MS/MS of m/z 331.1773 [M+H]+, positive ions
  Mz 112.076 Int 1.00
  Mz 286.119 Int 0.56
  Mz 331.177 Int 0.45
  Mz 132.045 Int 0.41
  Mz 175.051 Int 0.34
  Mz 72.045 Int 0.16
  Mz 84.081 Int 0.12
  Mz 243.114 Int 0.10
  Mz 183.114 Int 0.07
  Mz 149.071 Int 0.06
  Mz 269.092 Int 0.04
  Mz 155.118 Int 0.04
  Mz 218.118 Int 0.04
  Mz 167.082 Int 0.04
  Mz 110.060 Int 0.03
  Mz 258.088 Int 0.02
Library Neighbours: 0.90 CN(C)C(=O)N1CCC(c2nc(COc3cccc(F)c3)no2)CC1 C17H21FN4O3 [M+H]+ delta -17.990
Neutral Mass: 330.1692
Formula: C17H22N4O3
Fragments: 286.119 C15H16N3O3+; 132.045 C8H6NO+; 112.076 C6H10NO+
Diagnostic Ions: 84.081 = tetrahydropyridinium (piperidine type)
Smiles: CN(C)C(=O)N1CCC(c2nc(COc3ccccc3)no2)CC1
Instrument: Bruker timsTOF Pro 2
Collision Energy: 20 eV
Ccs: 174.4
